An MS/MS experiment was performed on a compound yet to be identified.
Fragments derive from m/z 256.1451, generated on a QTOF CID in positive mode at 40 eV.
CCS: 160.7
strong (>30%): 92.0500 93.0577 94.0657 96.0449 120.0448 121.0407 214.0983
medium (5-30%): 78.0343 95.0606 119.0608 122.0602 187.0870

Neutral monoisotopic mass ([M+H]+): 256.1451 - 1.0073 = 255.1378 Da
Accurate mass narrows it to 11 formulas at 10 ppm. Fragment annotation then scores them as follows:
C12H18FN3O2 -1.9 ppm, 75%
C15H17N3O +2.6 ppm, 100%
C13H22NO2P -3.9 ppm, 94%
C14H22ClNO -4.6 ppm, 78%
C8H14FN9 +8.6 ppm, 71%
Looks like C15H17N3O is the answer: fragments fit, +2.6 ppm, RDBE 9.
The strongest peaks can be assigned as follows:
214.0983 C12H12N3O+, loss of propene (C3H6)
121.0407 C6H5N2O+, loss of C9H13N
120.0448 C7H6NO+, loss of C8H12N2
119.0608 C7H7N2+, loss of C8H11NO
94.0657 C6H8N+, loss of C9H10N2O
93.0577 C6H7N+, loss of C9H11N2O
92.0500 C6H6N+, loss of C9H12N2O
Each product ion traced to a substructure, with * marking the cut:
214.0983 *N(C(=O)c1cncc(C)c1)c1cccnc1
121.0407 *C(=O)N(*)c1cccnc1
120.0448 *C(=O)c1cncc(C)c1
94.0657 *c1cncc(C)c1
Conclusion: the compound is Cc1cncc(C(=O)N(c2cccnc2)C(C)C)c1, formula C15H17N3O.
